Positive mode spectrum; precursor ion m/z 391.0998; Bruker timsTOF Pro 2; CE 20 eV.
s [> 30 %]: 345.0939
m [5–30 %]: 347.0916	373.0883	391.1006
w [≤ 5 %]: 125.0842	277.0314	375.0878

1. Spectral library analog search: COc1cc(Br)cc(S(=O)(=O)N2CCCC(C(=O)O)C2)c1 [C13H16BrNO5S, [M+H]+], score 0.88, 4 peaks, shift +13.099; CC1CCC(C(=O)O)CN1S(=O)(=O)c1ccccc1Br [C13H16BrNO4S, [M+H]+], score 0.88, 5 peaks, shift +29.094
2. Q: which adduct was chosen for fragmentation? [M+H]+
3. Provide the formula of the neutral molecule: C15H22N2O6S2
4. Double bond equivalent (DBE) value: 6
5. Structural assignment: CC1CC(C(=O)O)CN(S(=O)(=O)c2ccc(S(=O)(=O)N(C)C)cc2)C1
